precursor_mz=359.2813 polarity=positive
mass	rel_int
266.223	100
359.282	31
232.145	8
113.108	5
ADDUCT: [M+H]+
NEUTRAL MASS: 358.2733
CANDIDATE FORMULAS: C21H34N4O (+2.1 ppm), C21H42S2 (+3.4 ppm), C20H38O5 (+5.9 ppm); 11 CHNOPSFCl formulas within 10 ppm
FORMULA: C21H34N4O
FRAGMENTS: 266.223 C15H28N3O+; 232.145 C13H18N3O+; 113.108 C6H13N2+
SMILES: CC1CCCC(C)C1NC(=O)NC1CCN(CCc2ccncc2)CC1
INSTRUMENT: Bruker timsTOF Pro 2
COLLISION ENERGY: 20 eV
CCS: 186.7
